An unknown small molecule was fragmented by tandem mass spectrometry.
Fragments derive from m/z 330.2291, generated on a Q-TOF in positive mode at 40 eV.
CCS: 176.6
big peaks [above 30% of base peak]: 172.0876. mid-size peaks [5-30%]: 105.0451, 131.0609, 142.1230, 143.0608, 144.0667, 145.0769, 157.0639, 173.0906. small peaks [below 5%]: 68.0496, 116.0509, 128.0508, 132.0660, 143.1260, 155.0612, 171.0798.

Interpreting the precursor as [M+H]+ gives M = 330.2291 - 1.0073, i.e. 329.2218 Da.
Of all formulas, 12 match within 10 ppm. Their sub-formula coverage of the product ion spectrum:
C18H27N5O +0.8 ppm, 87%
C15H28FN5O2 -2.7 ppm, 11%
C17H31NO5 +4.9 ppm, 13%
C18H32FNOS +9.0 ppm, 11%
C17H31NO5 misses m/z 143.0608; C18H27N5O gets it as C9H7N2+.
Taking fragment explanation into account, C18H27N5O ranks highest (+0.8 ppm; RDBE 8).
Interpreting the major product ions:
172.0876 C10H10N3+, loss of C8H18N2O
145.0769 C9H9N2+, loss of C9H19N3O
143.0608 C9H7N2+, loss of C9H21N3O
142.1230 C8H16NO+, loss of C10H12N4
131.0609 C8H7N2+, loss of C10H21N3O
Each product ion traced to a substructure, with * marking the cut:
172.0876 *Cc1cn(C)nc1-c1cccnc1
142.1230 *CC1CCN(CCO)CC1
Best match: Cn1cc(CNCC2CCN(CCO)CC2)c(-c2cccnc2)n1 [C18H27N5O]
Exact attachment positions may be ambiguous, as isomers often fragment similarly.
